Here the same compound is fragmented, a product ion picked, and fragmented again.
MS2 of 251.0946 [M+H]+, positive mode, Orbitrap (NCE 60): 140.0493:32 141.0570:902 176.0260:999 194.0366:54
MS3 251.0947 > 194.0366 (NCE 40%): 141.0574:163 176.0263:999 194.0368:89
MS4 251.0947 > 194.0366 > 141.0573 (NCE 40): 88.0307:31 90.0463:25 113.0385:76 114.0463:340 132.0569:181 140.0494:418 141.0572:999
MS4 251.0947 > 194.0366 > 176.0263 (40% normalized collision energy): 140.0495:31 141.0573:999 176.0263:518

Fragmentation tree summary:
C13H16ClN2O+ -(C3H7N)-> C10H9ClNO+ -(ClH2O)-> C10H7N+
C13H16ClN2O+ -(C3H7N)-> C10H9ClNO+ -(H2O)-> C10H7ClN+
What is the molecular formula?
C13H15ClN2O
Structure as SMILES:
C(C)(O)CNCc1ccc(Cl)c2cccnc12
